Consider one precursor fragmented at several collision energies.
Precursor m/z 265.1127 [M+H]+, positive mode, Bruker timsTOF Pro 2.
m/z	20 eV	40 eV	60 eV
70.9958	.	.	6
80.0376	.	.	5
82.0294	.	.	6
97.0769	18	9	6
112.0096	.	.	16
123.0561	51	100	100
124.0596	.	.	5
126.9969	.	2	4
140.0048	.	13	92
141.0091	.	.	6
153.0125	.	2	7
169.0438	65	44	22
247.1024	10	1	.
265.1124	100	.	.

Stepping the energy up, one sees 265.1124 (C12H17N4OS+) lose its lead to 123.0561 (C6H7N2O+).
Fragments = 169.0438 C7H9N2OS+, 140.0048 C5H4N2OS+, 123.0561 C6H7N2O+, 112.0096 C4H4N2S+, 97.0769 C5H9N2+
Formula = C12H16N4OS
Smiles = c1(NC(=O)c2cc(C)nn2C)nc(CCC)cs1
